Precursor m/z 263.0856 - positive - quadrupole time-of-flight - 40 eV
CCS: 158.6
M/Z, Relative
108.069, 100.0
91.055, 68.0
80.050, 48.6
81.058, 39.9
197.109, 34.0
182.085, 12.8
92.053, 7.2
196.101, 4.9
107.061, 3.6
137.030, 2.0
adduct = [M+H]+
formula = C13H14N2O2S
smiles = Cc1ccc(S(=O)(=O)Nc2cc(C)ccn2)cc1
